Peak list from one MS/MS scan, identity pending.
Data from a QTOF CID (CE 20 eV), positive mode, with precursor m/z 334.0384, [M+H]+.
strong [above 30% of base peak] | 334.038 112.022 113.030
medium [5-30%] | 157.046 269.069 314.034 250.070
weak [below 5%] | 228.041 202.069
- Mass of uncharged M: 333.0305
- Peak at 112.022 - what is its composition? C5H6NS+
- Molecular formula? C13H13F2NO3S2
- Identify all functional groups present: benzene ring; thiazole
- Assigned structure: Cc1nc(CS(=O)(=O)Cc2cccc(OC(F)F)c2)cs1
